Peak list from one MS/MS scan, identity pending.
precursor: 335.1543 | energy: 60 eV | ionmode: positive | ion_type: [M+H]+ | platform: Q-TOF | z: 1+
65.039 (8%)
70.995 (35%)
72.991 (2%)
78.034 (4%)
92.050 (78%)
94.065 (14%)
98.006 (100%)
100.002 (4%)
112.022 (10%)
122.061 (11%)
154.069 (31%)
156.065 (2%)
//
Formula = C16H22N4O2S
Groups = methoxy; urea; pyridine; thiazole
Smiles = COc1ncccc1CNC(=O)NCc1csc(C(C)(C)C)n1
